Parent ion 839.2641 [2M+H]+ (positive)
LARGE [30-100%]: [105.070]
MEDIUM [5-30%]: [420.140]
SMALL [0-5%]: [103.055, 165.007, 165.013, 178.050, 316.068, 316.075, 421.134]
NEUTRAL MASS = 419.1279
FORMULA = C21H20F3N3OS
SMILES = Cc1ccc(Cn2nc(C)c3cc(C(=O)N4CC=C(C(F)(F)F)CC4)sc32)cc1
INSTRUMENT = Bruker timsTOF Pro 2
COLLISION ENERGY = 60 eV
CCS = 289.6
